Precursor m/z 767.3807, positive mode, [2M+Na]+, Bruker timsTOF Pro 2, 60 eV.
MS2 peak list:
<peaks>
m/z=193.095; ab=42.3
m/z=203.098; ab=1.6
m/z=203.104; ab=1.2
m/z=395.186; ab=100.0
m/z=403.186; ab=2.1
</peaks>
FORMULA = C20H25FN4O2
SMILES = Cc1c(C(C)NC(=O)CCNC(=O)C2CC2C)cnn1-c1ccc(F)cc1
